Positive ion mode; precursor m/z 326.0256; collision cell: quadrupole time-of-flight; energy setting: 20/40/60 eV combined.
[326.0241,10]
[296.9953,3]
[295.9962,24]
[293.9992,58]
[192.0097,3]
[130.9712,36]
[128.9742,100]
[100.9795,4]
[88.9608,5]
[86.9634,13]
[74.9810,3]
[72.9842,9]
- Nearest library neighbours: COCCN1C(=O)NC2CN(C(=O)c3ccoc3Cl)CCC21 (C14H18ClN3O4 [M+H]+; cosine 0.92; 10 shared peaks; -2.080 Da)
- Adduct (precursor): [M+H]+
- From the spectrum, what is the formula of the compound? C14H12ClNO4S
- Which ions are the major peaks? 293.9992 C13H9ClNO3S+, 128.9742 C5H2ClO2+, 100.9795 C4H2ClO+, 72.9842 C3H2Cl+
- Observed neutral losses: CH4O (methanol) to 293.9992
- What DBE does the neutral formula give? 9
- Substance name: methyl 2-(2-chlorofuran-3-amido)-4H,5H,6H-cyclopenta[b]thiophene-3-carboxylate
- Annotation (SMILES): COC(=O)c1c(NC(=O)c2ccoc2Cl)sc2c1CCC2
